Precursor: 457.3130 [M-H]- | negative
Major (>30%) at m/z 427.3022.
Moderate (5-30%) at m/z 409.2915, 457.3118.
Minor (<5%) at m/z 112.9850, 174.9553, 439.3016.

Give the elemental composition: C21H42N6O5. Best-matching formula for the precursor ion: C21H41N6O5-. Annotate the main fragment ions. 427.3022 C20H39N6O4-, 409.2915 C20H37N6O3-. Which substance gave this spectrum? LSKL, Inhibitor of Thrombospondin (TSP-1). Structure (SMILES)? CC(C)CC(N)C(=O)NC(CO)C(=O)NC(CCCCN)C(=O)NC(CC(C)C)C(N)=O. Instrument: Orbitrap ID-X. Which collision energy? NCE 20%.
